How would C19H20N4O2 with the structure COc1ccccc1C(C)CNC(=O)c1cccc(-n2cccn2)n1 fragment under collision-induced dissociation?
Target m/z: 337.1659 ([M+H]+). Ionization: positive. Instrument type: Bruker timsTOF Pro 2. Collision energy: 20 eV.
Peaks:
91.0543 [2] | 121.0652 [57] | 149.0966 [100] | 172.0514 [3] | 189.0772 [7] | 229.1084 [4] | 337.1669 [60]
